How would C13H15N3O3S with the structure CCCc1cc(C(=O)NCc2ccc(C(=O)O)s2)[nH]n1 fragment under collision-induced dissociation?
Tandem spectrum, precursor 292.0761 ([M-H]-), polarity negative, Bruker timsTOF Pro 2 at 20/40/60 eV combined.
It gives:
> 30 %: 152.083 [C7H10N3O-]	248.086 [C12H14N3OS-] | 5–30 %: 109.077 [C6H9N2-]
CCS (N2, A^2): 191.8
